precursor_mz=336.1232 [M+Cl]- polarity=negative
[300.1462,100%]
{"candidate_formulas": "C15H19N5O2 (-0.3 ppm), C7H21ClFN9O (-1.2 ppm), C15H27NOS2 (+1.3 ppm), C10H20ClN9 (+2.6 ppm), C10H19F4N5O (+4.1 ppm); 12 CHNOPSFCl formulas within 5 ppm", "formula": "C15H19N5O2", "fragments": "300.1462 C15H18N5O2-", "smiles": "COc1cccc(NC(=O)N2CCCC2Cn2cncn2)c1", "instrument": "Orbitrap ID-X", "collision_energy": "NCE 15%"}
